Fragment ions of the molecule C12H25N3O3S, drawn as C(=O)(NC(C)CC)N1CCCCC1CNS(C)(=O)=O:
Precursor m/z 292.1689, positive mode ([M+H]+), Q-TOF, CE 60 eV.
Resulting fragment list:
ions:
  98.097: 100  # C6H12N+
  84.081: 75  # C5H10N+
  81.071: 45  # C6H9+
  79.054: 35  # C6H7+
  141.102: 27  # C7H13N2O+
  70.066: 16  # C4H8N+
  96.081: 15  # C6H10N+
  82.065: 9  # C5H8N+
  108.010: 8  # C2H6NO2S+
  77.038: 8  # C6H5+
  69.069: 4  # C5H9+
  68.049: 3  # C4H6N+
Ion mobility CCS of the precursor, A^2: 164.5
